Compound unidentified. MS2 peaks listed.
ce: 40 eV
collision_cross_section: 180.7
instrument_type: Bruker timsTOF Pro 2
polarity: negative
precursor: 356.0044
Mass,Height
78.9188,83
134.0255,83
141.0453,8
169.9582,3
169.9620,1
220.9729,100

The [M-H]- assignment implies a neutral mass of 356.0044 + 1.0073 = 357.0117 Da.
The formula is C16H12BrN3O2 (+1.1 ppm, RDBE 12).
Fragment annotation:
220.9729 C9H6BrN2-, loss of C7H5NO2
141.0453 C9H5N2-, loss of C7H6BrNO2
134.0255 C7H4NO2-, loss of C9H7BrN2
78.9188 Br-, loss of C16H11N3O2; bromide
Observed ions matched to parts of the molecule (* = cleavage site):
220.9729 *c1ccn(-c2cccc(Br)c2)n1
141.0453 *c1cccc(-n2ccc(*)n2)c1
134.0255 *C(=O)Nc1ccccc1O
We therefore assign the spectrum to O=C(Nc1ccccc1O)c1ccn(-c2cccc(Br)c2)n1, a compound of formula C16H12BrN3O2.
